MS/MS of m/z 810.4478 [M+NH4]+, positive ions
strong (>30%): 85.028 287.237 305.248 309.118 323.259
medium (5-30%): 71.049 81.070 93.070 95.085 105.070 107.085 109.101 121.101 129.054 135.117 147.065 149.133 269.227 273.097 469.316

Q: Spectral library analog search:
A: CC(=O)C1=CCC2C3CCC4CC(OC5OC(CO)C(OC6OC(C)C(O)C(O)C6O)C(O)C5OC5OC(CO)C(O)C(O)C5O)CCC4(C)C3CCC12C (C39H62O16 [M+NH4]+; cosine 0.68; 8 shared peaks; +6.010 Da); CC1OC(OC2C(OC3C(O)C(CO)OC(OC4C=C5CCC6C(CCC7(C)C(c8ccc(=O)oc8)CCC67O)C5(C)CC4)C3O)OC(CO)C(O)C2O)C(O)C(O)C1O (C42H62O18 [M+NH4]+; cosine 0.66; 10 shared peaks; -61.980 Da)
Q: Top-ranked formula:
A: C38H64O17
Q: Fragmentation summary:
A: 323.259 C20H35O3+, 309.118 C12H21O9+, 305.248 C20H33O2+, 287.237 C20H31O+, 85.028 C4H5O2+
Q: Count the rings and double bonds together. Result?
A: 7
Q: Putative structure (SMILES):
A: CC1OC(OC2C(CO)OC(OC3CCC4(C)C5CCC(C)(C(CO)OC6OC(CO)C(O)C(O)C6O)CC5=CCC4C3(C)C)C(O)C2O)C(O)C(O)C1O
Q: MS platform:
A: Orbitrap ID-X, MSn scans merged into one pseudo-MS2
Q: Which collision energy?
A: merged NCE 15/20/40/60
